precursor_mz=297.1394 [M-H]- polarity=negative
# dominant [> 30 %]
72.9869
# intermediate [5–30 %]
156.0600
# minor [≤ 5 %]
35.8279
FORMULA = C13H22N4O2S
SMILES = CCCCc1nnc(NC(=O)NC2(CO)CCCC2)s1
INSTRUMENT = Bruker timsTOF Pro 2
COLLISION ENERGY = 60 eV
CCS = 189.1
